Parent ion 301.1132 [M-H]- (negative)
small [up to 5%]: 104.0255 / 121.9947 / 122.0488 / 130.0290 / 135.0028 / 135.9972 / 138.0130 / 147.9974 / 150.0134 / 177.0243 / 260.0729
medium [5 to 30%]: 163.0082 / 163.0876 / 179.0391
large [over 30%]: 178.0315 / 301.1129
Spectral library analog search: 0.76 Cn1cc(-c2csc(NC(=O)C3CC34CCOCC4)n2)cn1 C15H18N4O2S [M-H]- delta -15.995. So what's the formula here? C15H18N4OS. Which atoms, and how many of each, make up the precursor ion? C15H17N4OS-. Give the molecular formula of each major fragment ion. 179.0391 C7H7N4S-, 163.0082 C6H3N4S-. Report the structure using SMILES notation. C=CCC(CC=C)C(=O)Nc1nc(-c2cnn(C)c2)cs1. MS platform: Bruker timsTOF Pro 2. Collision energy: stepped 20/40/60 eV. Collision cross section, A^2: 179.7.
